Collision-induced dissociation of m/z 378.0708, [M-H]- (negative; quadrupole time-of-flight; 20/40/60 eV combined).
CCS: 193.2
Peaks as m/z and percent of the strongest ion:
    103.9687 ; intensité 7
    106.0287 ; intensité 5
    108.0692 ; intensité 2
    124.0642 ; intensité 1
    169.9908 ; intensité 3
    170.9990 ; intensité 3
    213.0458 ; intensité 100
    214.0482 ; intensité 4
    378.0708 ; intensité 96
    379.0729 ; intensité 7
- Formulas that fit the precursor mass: C15H17N5O3S2 (+2.1 ppm), C13H14N7O5P (-3.5 ppm), C13H21Cl2F2NO5 (+4.2 ppm); 151 CHNOPSFCl formulas within 10 ppm
- Suggest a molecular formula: C15H17N5O3S2
- Proposed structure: COc1cccc(-c2nsc(NS(=O)(=O)c3cn(C(C)C)cn3)n2)c1
- Name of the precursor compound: N-[3-(3-methoxyphenyl)-1,2,4-thiadiazol-5-yl]-1-(propan-2-yl)-1H-imidazole-4-sulfonamide
